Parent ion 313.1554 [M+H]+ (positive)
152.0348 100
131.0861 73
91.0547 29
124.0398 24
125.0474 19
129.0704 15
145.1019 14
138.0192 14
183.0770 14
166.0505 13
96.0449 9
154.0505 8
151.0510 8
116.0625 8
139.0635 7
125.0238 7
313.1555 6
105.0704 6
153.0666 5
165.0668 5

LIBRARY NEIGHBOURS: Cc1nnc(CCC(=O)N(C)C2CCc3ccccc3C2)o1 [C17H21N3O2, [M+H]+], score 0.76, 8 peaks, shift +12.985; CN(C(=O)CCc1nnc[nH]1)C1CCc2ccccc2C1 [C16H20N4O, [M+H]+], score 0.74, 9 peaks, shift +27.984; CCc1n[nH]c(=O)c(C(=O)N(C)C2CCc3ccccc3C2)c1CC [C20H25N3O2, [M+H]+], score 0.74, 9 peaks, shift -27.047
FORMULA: C18H20N2O3
FRAGMENTS: 152.0348 C7H6NO3+; 131.0861 C10H11+; 91.0547 C7H7+
SMILES: C1CC(CN(C)C(=O)c2c[nH]c(=O)cc2OC)c2ccccc21
INSTRUMENT: Bruker timsTOF Pro 2
COLLISION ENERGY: 40 eV
CCS: 172.7
